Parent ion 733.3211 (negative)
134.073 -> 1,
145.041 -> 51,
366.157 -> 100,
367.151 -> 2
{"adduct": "[2M-H]-", "formula": "C19H21N5O3", "groups": "amide, benzene ring, morpholine, pyrazole", "name": "3-(5-phenyl-1,2,4-oxadiazol-3-yl)-4-[5-(propan-2-yl)-1H-pyrazole-3-carbonyl]morpholine", "smiles": "CC(C)c1cc(C(=O)N2CCOCC2c2noc(-c3ccccc3)n2)n[nH]1", "instrument": "Bruker timsTOF Pro 2", "collision_energy": "20/40/60 eV combined", "ccs": "258.9"}
